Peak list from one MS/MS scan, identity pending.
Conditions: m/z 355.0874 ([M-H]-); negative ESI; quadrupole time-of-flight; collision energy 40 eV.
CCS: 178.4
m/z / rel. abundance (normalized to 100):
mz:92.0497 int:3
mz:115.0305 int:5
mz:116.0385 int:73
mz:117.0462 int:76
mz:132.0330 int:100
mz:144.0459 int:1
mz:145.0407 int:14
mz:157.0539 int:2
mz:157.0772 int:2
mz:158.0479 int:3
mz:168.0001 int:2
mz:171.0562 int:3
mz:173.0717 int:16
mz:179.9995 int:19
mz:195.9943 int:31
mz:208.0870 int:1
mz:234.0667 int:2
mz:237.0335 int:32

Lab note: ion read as [M-H]-, so M = 355.0874 + 1.0073 = 356.0947 Da.
Formula: C17H16N4O3S, +1.0 ppm, RDBE 12 (one of 114 candidates at 10 ppm).
Here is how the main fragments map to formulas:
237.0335 C10H9N2O3S-, loss of C7H6N2
195.9943 C7H4N2O3S-, loss of C10H11N2
132.0330 C7H4N2O-, loss of C10H11N2O2S
117.0462 C7H5N2-, loss of C10H10N2O3S
116.0385 C7H4N2-, loss of C10H11N2O3S
Assigned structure C=CCNC(=O)c1ccccc1NS(=O)(=O)c1c[nH]c2ncccc12; molecular formula C17H16N4O3S.
